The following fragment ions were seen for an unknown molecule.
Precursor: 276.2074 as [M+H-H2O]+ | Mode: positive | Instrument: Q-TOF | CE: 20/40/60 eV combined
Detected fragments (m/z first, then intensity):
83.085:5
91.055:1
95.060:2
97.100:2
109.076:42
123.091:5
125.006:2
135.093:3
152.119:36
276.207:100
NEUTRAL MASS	293.2103
PRECURSOR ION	C16H26N3O+
FRAGMENTS	152.119 C8H14N3+, 109.076 C6H9N2+, 83.085 C6H11+
FORMULA	C16H27N3O2
RDBE	5
GROUPS	amide; alcohol; pyrazole
SMILES	Cn1ncc2c1CCCN(C(=O)CC(O)CC(C)(C)C)C2
NAME	3-hydroxy-5,5-dimethyl-1-{1-methyl-1H,4H,5H,6H,7H,8H-pyrazolo[4,3-c]azepin-5-yl}hexan-1-one
